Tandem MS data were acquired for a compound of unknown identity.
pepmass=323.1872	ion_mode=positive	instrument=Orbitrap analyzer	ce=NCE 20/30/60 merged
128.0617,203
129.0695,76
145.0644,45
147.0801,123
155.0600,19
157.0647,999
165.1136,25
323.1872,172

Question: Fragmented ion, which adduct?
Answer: [M+H]+
Question: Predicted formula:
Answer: C19H22N4O
Question: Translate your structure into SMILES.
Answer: Cn1cnnc1C1CCN(C(=O)c2ccc3c(c2)CCC=C3)CC1
